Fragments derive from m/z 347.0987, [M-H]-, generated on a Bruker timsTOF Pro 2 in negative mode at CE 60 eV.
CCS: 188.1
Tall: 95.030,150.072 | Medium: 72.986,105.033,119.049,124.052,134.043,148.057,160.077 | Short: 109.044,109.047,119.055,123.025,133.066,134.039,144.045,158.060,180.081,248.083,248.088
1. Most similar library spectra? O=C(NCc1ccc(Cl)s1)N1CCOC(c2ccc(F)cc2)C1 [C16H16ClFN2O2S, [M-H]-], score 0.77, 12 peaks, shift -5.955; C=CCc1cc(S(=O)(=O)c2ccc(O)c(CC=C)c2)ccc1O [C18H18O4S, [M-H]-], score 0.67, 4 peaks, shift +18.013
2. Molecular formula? C16H17FN4O2S
3. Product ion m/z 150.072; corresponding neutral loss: C7H7N3O2S
4. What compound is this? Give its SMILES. c1(C2CC2)nnc(NC(=O)N2CCOC(c3ccc(F)cc3)C2)s1
